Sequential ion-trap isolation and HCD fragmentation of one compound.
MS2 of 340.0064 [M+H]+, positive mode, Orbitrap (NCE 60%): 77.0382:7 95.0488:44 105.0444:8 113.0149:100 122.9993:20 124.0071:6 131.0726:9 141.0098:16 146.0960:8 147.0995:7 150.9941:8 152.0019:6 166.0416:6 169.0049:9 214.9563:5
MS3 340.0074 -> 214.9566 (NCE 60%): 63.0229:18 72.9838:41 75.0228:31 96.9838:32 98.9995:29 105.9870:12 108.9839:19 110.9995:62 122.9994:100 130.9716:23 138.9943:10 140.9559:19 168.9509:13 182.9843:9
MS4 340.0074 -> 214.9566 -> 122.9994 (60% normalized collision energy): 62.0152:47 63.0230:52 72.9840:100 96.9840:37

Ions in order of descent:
C11H15ClNO5S2+ -(C3H11NO2S)-> C8H4ClO3S+ -(CO3S)-> C7H4Cl+
1. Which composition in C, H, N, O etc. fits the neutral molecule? C11H14ClNO5S2
2. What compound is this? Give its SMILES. Cc1c(C(=O)O)cc(Cl)cc1S(=O)(=O)NCC[S+](C)[O-]
